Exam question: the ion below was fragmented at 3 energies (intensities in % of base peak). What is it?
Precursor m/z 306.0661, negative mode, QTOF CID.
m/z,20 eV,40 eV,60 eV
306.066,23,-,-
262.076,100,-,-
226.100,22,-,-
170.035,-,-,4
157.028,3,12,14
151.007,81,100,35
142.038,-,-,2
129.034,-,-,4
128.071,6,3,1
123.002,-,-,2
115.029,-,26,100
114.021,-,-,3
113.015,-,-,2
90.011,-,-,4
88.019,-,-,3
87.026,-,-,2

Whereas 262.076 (C13H13ClN3O-) is the most intense fragment under gentle conditions, 115.029 (C7H3N2-) prevails under harsh ones.
Precursor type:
[M-H]-
Fragmentation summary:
262.076 C13H13ClN3O-; 226.100 C13H12N3O-; 151.007 C7H4ClN2-; 115.029 C7H3N2-
Write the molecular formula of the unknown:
C14H14ClN3O3
Compound:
2-(1-{4-chloropyrazolo[1,5-a]pyridine-3-carbonyl}pyrrolidin-2-yl)acetic acid
Translate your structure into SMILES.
O=C(O)CC1CCCN1C(=O)c1cnn2cccc(Cl)c12
